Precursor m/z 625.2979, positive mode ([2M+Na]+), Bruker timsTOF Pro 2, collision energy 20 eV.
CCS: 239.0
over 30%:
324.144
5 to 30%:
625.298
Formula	C15H19N5O2
